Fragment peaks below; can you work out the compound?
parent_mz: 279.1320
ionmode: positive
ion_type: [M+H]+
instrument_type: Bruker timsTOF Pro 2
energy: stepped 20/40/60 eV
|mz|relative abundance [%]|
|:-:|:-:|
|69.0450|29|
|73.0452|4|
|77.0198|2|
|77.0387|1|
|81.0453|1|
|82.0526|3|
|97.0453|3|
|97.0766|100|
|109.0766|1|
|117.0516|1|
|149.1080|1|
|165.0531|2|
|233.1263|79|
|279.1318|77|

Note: [M+H]+ assumed; M = 279.1320 - 1.0073 = 278.1247 Da.
The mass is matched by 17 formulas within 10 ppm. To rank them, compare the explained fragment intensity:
C12H17F3N2O2 +1.8 ppm, 100%
C12H20F2N2OS -6.2 ppm, 100%
C10H14N8O2 +2.7 ppm, 96%
C8H19N6O3P -3.2 ppm, 96%
Tied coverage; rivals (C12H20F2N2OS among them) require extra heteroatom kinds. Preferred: C12H17F3N2O2, +1.8 ppm, RDBE 4.
Proposed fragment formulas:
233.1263 C11H16F3N2+, loss of formic acid (or H2O + CO) (CH2O2)
97.0766 C5H9N2+, loss of C7H9F3O2
73.0452 C4H6F+, loss of C8H12F2N2O2
69.0450 C3H5N2+, loss of C9H13F3O2
Compound: CCc1cnn(C(C)(CCCC(F)(F)F)C(=O)O)c1; Formula: C12H17F3N2O2
